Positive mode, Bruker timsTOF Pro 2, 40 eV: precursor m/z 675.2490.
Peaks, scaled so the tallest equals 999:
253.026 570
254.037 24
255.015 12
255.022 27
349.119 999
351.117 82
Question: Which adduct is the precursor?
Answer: [2M+Na]+
Question: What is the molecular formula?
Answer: C15H22N2O4S
Question: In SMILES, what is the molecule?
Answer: CN(CC(=O)OC1CCCCCC1)S(=O)(=O)c1cccnc1
Question: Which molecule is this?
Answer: cycloheptyl 2-(N-methylpyridine-3-sulfonamido)acetate
